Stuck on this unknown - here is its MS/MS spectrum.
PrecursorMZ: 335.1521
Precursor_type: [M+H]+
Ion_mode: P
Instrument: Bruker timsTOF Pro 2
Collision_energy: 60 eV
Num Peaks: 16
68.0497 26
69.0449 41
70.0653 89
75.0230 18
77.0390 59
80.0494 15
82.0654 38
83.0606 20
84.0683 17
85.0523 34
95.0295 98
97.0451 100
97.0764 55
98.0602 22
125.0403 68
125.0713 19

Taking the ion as [M+H]+, the neutral mass is 335.1521 - 1.0073 = 334.1448 Da.
Of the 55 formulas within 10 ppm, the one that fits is C16H19FN4O3 (+2.1 ppm, RDBE 9).
Explained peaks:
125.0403 C7H6FO+, loss of C9H14N4O2
97.0451 C6H6F+, loss of C10H14N4O3
95.0295 C6H4F+, loss of C10H16N4O3
77.0390 C6H5+, loss of C10H15FN4O3; phenyl
70.0653 C4H8N+, loss of C12H12FN3O3
Which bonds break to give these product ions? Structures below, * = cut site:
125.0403 *COc1ccccc1F
97.0451 *c1ccccc1F
95.0295 *c1ccccc1F
77.0390 *c1ccccc1*
The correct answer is 2-(2-fluorophenoxy)-1-{4-[(5-methyl-1,2,4-oxadiazol-3-yl)methyl]piperazin-1-yl}ethan-1-one, C16H19FN4O3, SMILES Cc1nc(CN2CCN(C(=O)COc3ccccc3F)CC2)no1.
